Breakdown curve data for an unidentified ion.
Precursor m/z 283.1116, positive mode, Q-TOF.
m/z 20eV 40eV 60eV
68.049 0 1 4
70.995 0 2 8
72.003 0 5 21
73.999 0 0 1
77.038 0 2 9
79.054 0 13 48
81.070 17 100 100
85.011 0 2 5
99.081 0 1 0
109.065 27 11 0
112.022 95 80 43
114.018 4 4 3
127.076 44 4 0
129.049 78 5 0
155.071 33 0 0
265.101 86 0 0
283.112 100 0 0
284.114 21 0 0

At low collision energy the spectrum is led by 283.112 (C13H19N2O3S+); at high energy, 81.070 (C6H9+) takes over.
What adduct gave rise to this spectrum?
[M+H]+
From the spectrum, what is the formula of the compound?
C13H18N2O3S
Tentative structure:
Cc1csc(CNC(=O)C2CCCC(C(=O)O)C2)n1
